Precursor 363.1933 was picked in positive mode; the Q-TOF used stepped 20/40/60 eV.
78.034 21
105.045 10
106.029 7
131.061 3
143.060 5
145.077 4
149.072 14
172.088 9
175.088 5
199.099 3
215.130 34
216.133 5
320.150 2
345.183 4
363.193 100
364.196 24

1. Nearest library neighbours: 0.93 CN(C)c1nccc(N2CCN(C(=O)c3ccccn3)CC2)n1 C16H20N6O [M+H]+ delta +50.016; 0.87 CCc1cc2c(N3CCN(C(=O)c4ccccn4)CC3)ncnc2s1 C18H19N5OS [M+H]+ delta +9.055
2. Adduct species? [M+H]+
3. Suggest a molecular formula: C20H22N6O
4. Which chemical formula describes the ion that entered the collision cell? C20H23N6O+
5. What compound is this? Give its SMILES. CN(C)c1nc(N2CCN(C(=O)c3ccccn3)CC2)nc2ccccc12
